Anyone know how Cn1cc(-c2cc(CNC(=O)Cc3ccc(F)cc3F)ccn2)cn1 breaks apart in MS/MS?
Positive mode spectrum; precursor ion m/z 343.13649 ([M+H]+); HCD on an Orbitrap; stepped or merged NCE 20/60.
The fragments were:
104.04940:2 119.06034:3[C7H7N2+] 127.03530:9[C7H5F2+] 131.06033:9[C8H7N2+] 132.06813:4[C8H8N2+] 145.07597:7 157.06344:3[C9H7N3+] 160.08689:10[C9H10N3+] 172.08698:6[C10H10N3+] 173.09480:27[C10H11N3+] 187.09796:3[C10H11N4+] 188.10565:5[C10H12N4+] 343.13611:100[C18H17F2N4O+]
